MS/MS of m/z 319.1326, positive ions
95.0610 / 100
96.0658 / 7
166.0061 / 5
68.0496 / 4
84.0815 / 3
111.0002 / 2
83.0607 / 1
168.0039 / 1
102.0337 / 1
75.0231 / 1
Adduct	[M+H]+
Neutral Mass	318.1247
Formula	C16H19ClN4O
Smiles	c1(CNc2ccc(Cl)cc2C(=O)N2CCCC2)cncn1C
Instrument	Bruker timsTOF Pro 2
Collision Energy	60 eV
Ccs	177.0
